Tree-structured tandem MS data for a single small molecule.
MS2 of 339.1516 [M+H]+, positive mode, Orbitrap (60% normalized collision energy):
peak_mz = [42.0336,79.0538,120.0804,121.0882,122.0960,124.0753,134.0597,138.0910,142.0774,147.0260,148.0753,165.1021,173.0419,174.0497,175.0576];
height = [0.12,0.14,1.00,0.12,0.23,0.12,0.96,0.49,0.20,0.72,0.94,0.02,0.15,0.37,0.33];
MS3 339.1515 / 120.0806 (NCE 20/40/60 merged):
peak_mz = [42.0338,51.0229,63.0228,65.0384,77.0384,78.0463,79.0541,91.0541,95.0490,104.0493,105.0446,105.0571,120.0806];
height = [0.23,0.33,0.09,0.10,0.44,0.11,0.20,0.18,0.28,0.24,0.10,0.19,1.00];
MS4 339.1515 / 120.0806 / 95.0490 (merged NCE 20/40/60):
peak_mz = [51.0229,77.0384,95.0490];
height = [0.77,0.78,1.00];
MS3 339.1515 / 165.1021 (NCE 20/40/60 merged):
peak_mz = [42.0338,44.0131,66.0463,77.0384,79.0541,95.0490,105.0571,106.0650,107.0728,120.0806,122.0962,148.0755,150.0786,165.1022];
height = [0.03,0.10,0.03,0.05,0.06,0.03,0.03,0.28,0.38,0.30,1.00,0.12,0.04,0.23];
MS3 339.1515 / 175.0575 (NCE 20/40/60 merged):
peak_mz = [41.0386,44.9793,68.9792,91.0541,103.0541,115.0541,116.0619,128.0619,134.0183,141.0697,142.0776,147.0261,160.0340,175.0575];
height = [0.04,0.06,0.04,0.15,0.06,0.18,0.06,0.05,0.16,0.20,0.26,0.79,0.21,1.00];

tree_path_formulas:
C20H23N2OS+, minus C12H13NOS gives C8H10N+
C20H23N2OS+, minus C11H10S gives C9H13N2O+
C20H23N2OS+, minus C9H12N2O gives C11H11S+
Deduce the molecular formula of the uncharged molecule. C20H22N2OS
Tentative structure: CC(Cc1csc2ccccc12)NC(=O)c1cccc(N(C)C)c1
Identify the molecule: N-[1-(1-Benzothiophen-3-yl)propan-2-yl]-3-(dimethylamino)benzamide
